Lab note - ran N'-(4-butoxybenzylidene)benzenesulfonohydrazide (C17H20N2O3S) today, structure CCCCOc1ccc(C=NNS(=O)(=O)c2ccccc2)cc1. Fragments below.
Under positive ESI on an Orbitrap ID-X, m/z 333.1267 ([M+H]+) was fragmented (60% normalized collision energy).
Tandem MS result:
m/z: 80.049 81.033 107.049 107.060 108.044 117.044 125.005 135.055 136.063 191.118
I(rel): 10 2 4 13 7 3 3 100 2 50
annotation: - - [C7H7O+] [C6H7N2+] - [C7H5N2+] [C6H5OS+] [C7H7N2O+] [C7H8N2O+] [C11H15N2O+]
